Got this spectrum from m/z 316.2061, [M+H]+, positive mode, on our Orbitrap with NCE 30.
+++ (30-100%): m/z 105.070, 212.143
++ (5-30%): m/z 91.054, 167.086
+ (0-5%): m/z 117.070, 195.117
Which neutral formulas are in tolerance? C23H25N (+0.4 ppm), C15H26F5N (+0.9 ppm), C20H26FNO (-3.2 ppm); 7 CHNOPSFCl formulas within 5 ppm
Molecular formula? C23H25N
Name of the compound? fendiline
Structure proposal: CC(NCCC(c1ccccc1)c1ccccc1)c1ccccc1
